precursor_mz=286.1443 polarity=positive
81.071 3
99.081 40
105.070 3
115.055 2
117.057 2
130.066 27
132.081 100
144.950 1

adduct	[M+H-NH3]+
neutral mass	302.1630
formula	C17H22N2O3
fragments	132.081 C9H10N+, 130.066 C9H8N+, 99.081 C6H11O+
smiles	CC1CC(C)C(C(=O)N2Cc3ccccc3CC2C(N)=O)O1
instrument	Bruker timsTOF Pro 2
collision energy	40 eV
ccs	161.4
